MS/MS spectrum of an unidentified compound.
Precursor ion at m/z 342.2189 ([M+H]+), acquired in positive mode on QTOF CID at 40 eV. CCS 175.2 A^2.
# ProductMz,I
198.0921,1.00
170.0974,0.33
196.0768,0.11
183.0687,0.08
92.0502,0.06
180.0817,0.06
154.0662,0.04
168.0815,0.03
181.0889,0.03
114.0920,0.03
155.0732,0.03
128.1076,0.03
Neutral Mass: 341.2103
Precursor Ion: C20H28N3O2+
Fragments: 198.0921 C13H12NO+; 196.0768 C13H10NO+; 170.0974 C12H12N+
Formula: C20H27N3O2
Rdbe: 9
Groups: secondary amine, tertiary amine, benzene ring, pyridine, morpholine
Smiles: CCN1CCOC(CNCc2cccc(OCc3ccccn3)c2)C1
